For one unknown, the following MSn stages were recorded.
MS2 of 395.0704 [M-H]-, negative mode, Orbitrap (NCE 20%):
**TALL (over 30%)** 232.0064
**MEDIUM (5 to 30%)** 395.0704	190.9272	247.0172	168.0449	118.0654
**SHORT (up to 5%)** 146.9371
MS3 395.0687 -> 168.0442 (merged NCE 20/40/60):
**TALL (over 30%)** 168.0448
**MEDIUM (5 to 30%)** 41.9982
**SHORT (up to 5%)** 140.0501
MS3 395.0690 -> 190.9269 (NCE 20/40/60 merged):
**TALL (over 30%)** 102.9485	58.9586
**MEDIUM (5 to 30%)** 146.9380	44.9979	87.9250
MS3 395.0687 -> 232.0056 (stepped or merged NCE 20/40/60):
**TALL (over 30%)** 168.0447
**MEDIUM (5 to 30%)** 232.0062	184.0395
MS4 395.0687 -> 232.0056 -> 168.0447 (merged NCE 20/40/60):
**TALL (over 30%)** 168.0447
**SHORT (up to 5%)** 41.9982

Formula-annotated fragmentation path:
C20H15N2O5S- -(C9H9NO4S)-> C11H6NO-
1. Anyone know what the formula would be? C20H16N2O5S
2. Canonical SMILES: O=C1Nc2ccc(S(=O)(=O)NC(Cc3ccccc3)C(=O)O)c3cccc1c23
